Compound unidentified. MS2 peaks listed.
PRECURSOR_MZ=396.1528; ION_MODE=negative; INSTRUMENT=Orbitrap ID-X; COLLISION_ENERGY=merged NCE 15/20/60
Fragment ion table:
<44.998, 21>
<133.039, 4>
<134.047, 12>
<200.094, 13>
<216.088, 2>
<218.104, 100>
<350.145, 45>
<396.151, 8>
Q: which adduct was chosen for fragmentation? [M+HCOO]-. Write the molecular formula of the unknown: C15H21N5O5. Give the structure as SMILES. OCC1OC(n2cnc3c(NC4CCCC4O)ncnc32)C(O)C1O. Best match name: N-2-Hydroxycyclopentyladenosine.
